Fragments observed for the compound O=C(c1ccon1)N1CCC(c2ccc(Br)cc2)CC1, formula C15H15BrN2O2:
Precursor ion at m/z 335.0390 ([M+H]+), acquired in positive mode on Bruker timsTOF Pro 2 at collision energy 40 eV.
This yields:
s (above 30% of base peak): m/z 96.0085 129.0702 144.0936 168.9652
m (5-30%): m/z 116.0625 125.0352 143.0857
Collision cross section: 172.9
